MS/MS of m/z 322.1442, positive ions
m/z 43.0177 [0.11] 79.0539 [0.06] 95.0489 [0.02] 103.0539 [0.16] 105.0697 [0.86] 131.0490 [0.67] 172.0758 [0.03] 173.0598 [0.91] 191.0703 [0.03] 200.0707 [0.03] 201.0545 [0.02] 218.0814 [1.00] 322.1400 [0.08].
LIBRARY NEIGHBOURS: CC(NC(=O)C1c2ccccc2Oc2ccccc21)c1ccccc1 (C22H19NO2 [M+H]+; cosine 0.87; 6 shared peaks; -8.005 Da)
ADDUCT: [M+H]+
NEUTRAL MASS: 321.1365
FORMULA: C20H19NO3
RDBE: 12
SMILES: CC(=O)C1=C(O)C(=O)N(C(C)c2ccccc2)C1c1ccccc1
INSTRUMENT: Orbitrap ID-X
COLLISION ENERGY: merged NCE 15/20/60
